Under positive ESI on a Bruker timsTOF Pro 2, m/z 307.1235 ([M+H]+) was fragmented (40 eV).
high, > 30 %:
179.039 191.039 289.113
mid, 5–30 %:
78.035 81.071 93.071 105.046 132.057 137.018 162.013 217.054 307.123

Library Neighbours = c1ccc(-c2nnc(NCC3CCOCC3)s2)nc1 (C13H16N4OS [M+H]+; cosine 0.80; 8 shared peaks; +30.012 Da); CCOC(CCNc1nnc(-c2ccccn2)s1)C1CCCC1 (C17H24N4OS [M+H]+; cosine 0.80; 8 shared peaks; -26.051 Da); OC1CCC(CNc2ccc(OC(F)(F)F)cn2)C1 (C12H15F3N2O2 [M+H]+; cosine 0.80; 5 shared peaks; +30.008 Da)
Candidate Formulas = C11H19FN4O3S (+0.1 ppm), C14H15F5N2 (+2.2 ppm), C14H18N4O2S (+3.8 ppm), C13H17F3N2O3 (-9.5 ppm); 44 CHNOPSFCl formulas within 10 ppm
Formula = C14H18N4O2S
Neutral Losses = H2O (water) to 289.113
Groups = alcohol; pyridine
Smiles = OCC1(CNc2nnc(-c3ccccn3)s2)CCOCC1
